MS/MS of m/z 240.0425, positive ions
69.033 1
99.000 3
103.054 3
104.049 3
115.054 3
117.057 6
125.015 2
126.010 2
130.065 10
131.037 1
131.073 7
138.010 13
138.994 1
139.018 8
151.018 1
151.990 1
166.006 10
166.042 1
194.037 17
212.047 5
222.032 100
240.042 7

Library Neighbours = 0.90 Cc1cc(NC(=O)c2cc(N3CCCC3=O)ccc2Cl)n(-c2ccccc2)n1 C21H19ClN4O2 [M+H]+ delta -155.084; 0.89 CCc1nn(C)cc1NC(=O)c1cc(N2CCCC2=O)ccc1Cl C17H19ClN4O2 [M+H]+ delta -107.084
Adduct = [M+H]+
Formula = C11H10ClNO3
Fragments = 222.032 C11H9ClNO2+, 194.037 C10H9ClNO+, 166.006 C8H5ClNO+, 138.010 C7H5ClN+, 130.065 C9H8N+
Groups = carboxylic acid; lactam; benzene ring; aryl chloride
Smiles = O=C(O)c1cc(N2CCCC2=O)ccc1Cl
Name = 2-CHLORO-5-(2-OXOPYRROLIDIN-1-YL)BENZOIC ACID
Instrument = Orbitrap ID-X
Collision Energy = NCE 20/30/60 merged
